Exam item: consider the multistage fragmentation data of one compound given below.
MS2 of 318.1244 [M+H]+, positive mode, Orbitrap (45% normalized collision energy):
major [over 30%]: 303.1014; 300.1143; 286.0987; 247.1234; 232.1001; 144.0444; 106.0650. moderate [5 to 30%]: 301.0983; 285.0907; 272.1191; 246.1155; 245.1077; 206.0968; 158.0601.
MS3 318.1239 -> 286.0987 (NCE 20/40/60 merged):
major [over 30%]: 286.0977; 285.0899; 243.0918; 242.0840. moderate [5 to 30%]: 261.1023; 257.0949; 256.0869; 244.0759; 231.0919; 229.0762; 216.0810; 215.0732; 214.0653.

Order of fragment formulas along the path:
C19H16N3O2+ -(CH4O)-> C18H12N3O+
Neutral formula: C19H15N3O2
Into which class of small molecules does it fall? N-alkylindoles
In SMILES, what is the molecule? Cn1cc(C2=C(c3cccc(N)c3)C(=O)NC2=O)c2ccccc21
Identified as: CP21R7
